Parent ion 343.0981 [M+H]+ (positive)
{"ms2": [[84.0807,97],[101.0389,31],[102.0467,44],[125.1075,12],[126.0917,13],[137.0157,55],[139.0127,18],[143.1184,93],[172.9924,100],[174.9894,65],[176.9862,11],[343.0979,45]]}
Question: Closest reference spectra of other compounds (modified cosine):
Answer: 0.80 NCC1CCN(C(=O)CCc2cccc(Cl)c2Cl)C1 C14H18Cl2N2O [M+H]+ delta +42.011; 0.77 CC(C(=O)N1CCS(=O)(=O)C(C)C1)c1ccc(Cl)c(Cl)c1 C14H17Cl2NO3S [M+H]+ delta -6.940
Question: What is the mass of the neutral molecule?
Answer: 342.0902
Question: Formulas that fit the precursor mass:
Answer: C16H20Cl2N2O2 (+1.9 ppm), C13H16FN4O4P (+4.4 ppm), C14H13F3N4O3 (-9.2 ppm); 105 CHNOPSFCl formulas within 10 ppm
Question: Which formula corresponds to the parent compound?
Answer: C16H20Cl2N2O2
Question: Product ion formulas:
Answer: 172.9924 C8H7Cl2+, 143.1184 C7H15N2O+, 137.0157 C8H6Cl+, 102.0467 C8H6+, 84.0807 C5H10N+
Question: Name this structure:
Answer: N-{1-[2-(2,6-dichlorophenyl)propanoyl]piperidin-3-yl}acetamide
Question: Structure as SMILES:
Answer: CC(=O)NC1CCCN(C(=O)C(C)c2c(Cl)cccc2Cl)C1
Question: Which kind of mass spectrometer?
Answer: Bruker timsTOF Pro 2
Question: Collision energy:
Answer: stepped 20/40/60 eV
Question: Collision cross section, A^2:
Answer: 172.3
